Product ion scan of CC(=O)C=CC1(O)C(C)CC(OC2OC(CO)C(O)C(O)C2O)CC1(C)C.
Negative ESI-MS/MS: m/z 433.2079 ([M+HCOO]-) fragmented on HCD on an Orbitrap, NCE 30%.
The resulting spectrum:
119.035	2	C4H7O4-
113.024	2	C5H5O3-
101.024	3	C4H5O3-
89.024	6	C3H5O3-
71.014	2	C3H3O2-
59.013	4	C2H3O2-
44.998	100	CHO2-
